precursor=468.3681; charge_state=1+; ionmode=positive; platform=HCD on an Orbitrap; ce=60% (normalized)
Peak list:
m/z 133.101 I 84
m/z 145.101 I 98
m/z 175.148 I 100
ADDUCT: [M+NH4]+
CANDIDATE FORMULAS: C27H46O5 (-0.6 ppm), C23H42F4N4 (-0.6 ppm), C22H47ClN4O3 (+1.3 ppm), C18H40F2N10O (-2.6 ppm), C28H42N4O (-3.5 ppm); 15 CHNOPSFCl formulas within 5 ppm
FORMULA: C27H46O5
FRAGMENTS: 175.148 C13H19+; 145.101 C11H13+; 133.101 C10H13+
SMILES: C1CC(C(C)CC(C)C(=O)O)C2(C)C(O)CC3C(C(O)C(CC)C4CC(O)CCC43C)C12
